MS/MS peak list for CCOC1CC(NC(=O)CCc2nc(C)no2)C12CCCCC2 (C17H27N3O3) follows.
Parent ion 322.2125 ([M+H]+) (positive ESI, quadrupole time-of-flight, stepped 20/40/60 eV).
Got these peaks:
>30%: 79.0544; 93.0701; 121.1016; 139.0508; 322.2132 | 5-30%: 67.0545; 77.0388; 81.0698; 85.0649; 91.0543; 95.0858; 138.1281; 156.0773; 167.1437; 276.1709 | <5%: 68.0497; 83.0243; 123.1174; 139.1119
